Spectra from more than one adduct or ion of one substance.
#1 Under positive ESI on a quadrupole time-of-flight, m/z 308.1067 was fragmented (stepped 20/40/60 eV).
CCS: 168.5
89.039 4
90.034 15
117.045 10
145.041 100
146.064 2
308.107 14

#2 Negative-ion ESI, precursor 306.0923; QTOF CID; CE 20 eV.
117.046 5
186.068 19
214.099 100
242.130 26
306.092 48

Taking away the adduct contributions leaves 307.0994 from 308.1067 as [M+H]+, 307.0996 from 306.0923 as [M-H]-.
{"formula": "C14H17N3O3S", "fragments": "from the [M+H]+ precursor, 145.041 C8H5N2O+; 117.045 C7H5N2+", "smiles": "CC1(C)CN(C(=O)c2n[nH]c3ccccc23)CCS1(=O)=O"}
